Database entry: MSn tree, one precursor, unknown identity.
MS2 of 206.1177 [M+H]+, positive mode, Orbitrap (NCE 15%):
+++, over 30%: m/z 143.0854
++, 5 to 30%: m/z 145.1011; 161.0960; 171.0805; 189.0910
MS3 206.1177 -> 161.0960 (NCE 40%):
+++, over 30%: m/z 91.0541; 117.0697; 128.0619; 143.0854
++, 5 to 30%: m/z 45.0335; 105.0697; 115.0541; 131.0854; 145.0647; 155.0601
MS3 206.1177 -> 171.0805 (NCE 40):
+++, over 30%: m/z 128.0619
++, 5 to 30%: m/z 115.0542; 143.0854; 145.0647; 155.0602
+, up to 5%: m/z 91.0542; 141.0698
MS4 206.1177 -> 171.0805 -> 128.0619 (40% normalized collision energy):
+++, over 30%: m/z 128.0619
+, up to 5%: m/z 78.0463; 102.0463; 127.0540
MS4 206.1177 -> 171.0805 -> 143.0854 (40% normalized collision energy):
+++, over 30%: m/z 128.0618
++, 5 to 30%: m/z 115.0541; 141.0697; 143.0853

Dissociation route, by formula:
C12H16NO2+ -(CH3NO)-> C11H13O+
C12H16NO2+ -(H5NO)-> C12H11O+ -(C2H3O)-> C10H8+
C12H16NO2+ -(H5NO)-> C12H11O+ -(CO)-> C11H11+
MolecularFormula: C12H15NO2. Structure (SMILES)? NC1(C(=O)O)CCCCc2ccccc21.
